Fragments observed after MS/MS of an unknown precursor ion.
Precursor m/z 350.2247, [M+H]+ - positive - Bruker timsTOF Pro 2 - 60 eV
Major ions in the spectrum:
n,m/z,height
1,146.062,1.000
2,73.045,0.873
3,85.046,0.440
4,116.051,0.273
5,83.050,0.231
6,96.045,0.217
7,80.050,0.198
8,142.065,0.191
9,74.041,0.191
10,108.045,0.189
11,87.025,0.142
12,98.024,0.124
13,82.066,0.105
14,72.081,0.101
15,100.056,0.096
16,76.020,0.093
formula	C19H28FN3O2
smiles	Cc1ccc(C(CNC(=O)N2CCC(F)(CO)C2)N2CCCC2)cc1
